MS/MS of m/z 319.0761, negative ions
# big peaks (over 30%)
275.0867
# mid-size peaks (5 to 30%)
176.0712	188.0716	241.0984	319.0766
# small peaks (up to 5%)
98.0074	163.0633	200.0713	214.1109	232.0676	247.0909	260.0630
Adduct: [M-H]-
Neutral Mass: 320.0831
Formula: C15H16N2O4S
Groups: carboxylic acid; amide; piperidine; furan; thiazole
Name: 5-[2-(4-methyl-1,3-thiazol-2-yl)piperidine-1-carbonyl]furan-3-carboxylic acid
Smiles: Cc1csc(C2CCCCN2C(=O)c2cc(C(=O)O)co2)n1
Instrument: Bruker timsTOF Pro 2
Collision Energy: 20 eV
Ccs: 187.2
